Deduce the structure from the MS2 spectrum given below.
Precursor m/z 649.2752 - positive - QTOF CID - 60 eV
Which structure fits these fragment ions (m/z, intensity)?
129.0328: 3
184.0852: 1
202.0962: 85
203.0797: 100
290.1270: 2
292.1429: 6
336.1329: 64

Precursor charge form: [2M+Na]+
Which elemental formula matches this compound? C17H19N3O3
Annotation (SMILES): O=C(NC(C(=O)O)c1ccccc1)c1ccn(C2CCCC2)n1
